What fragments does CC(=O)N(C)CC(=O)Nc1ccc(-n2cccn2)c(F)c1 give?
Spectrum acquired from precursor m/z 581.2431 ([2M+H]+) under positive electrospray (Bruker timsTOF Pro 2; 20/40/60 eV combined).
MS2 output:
# M/Z;int;annotation
114.055;100;C5H8NO2+
291.125;83;C14H16FN4O2+
86.060;28;C4H8NO+
178.078;8;C9H9FN3+
249.114;3;C12H14FN4O+
Collision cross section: 223.9
